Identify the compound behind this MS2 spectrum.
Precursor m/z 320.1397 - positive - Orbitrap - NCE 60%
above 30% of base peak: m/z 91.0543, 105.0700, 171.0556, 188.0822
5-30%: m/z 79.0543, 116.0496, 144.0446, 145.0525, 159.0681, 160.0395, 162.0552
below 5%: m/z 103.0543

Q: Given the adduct [M+H]+, what is the neutral mass? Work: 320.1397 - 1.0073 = 319.1324 Da.
Within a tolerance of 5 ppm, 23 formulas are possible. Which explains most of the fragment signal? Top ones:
C19H17N3O2 +1.1 ppm, 100%
C9H15F2N9O2 +2.3 ppm, 96%
C16H18FN3O3 -2.5 ppm, 100%
C9H18FN9OS -4.6 ppm, 88%
Candidate C19H17N3O2 preferred (+1.1 ppm, RDBE 13); candidates such as C16H18FN3O3 achieve the same coverage only with more heteroatom kinds.
Annotated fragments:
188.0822 C10H10N3O+, loss of C9H8O
171.0556 C10H7N2O+, loss of C9H11NO
159.0681 C10H9NO+, loss of C9H9N2O
105.0700 C8H9+, loss of C11H9N3O2
91.0543 C7H7+, loss of C12H11N3O2; benzyl/tropylium
Fragment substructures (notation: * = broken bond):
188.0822 *NN=Cc1ccc2cccc(O)c2n1
171.0556 *N=Cc1ccc2cccc(O)c2n1
105.0700 *CCc1ccccc1
91.0543 *Cc1ccccc1
The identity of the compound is O=C(CCc1ccccc1)NN=Cc1ccc2cccc(O)c2n1, formula C19H17N3O2.
